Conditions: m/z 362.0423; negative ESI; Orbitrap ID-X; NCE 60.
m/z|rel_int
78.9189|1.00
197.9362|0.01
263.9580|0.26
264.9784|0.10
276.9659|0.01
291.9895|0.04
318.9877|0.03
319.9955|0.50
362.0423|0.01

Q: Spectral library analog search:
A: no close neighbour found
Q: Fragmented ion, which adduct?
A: [M-H]-
Q: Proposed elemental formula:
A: C15H15BrFN5
Q: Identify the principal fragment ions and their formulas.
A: 319.9955 C12H8BrFN5-; 318.9877 C12H7BrFN5-; 78.9189 Br-
Q: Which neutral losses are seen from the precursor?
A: C3H6 (propene) to 319.9955
Q: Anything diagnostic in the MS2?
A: 78.9189 = bromide
Q: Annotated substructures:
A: benzene ring; imidazole; aryl fluoride; aryl bromide
Q: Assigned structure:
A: Cc1nc(-c2cnc(-c3ccc(Br)cc3F)[nH]2)n(C(C)C)n1
